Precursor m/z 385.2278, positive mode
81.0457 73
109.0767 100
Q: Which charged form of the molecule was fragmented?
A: [M+H]+
Q: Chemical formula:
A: C18H32N4O3S
Q: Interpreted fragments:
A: 109.0767 C6H9N2+, 81.0457 C4H5N2+
Q: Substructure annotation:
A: tertiary amine; sulfonamide; pyrazole
Q: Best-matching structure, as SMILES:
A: c1c(CN2CCCN(S(=O)(=O)CCC3CCOCC3)CC2)cnn1CC
Q: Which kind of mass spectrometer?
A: Bruker timsTOF Pro 2
Q: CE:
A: 60 eV
Q: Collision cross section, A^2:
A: 198.6
